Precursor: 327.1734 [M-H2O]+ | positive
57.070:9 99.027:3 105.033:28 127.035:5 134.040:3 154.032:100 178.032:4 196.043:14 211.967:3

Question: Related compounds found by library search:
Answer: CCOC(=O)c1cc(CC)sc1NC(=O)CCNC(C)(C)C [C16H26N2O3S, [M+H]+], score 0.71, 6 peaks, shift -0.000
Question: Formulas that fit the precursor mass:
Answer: C14H25ClFN7 (+0.3 ppm), C22H23N3O (+1.2 ppm), C11H26ClF2N7O (-3.0 ppm), C14H27N5O3S (+3.0 ppm), C14H27F4N3S (-4.8 ppm); 21 CHNOPSFCl formulas within 5 ppm
Question: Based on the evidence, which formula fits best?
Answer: C22H23N3O
Question: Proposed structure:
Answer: Cc1ccc(NC(=O)N2CCn3cccc3C2c2ccccc2)cc1C
Question: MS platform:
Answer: Orbitrap ID-X
Question: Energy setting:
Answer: NCE 60%
